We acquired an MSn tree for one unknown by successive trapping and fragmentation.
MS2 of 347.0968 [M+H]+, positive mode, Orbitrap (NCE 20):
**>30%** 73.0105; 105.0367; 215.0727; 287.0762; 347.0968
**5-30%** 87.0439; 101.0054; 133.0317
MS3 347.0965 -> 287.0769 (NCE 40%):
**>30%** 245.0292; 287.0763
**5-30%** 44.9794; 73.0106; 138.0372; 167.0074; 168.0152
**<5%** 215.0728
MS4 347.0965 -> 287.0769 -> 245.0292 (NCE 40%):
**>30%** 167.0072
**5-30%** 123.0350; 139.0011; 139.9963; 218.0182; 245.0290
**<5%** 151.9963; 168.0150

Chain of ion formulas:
C16H16FN4O2S+ -(C2H4O2)-> C14H12FN4S+ -(C3H6)-> C11H6FN4S+
FORMULA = C16H15FN4O2S
SMILES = CCC(Sc1ccc2nnc(-c3cccc(F)c3)n2n1)C(=O)OC
